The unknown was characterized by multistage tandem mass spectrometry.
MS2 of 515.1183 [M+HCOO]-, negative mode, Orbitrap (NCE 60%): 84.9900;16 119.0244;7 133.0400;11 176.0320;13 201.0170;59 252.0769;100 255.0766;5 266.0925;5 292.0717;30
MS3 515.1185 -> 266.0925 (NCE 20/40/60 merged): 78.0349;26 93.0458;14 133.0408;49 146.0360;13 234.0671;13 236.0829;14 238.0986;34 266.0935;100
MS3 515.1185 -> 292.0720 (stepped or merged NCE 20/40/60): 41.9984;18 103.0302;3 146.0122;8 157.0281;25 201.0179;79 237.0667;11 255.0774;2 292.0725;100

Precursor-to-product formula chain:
C24H18F3N4O6- -(C9H6F3NO4)-> C15H12N3O2-
C24H18F3N4O6- -(C8H8F3NO3)-> C16H10N3O3-
formula	C23H17F3N4O4
smiles	c1cccc(Cn2c(=O)c3ncccc3n(CC(=O)Nc3ccc(OC(F)(F)F)cc3)c2=O)c1
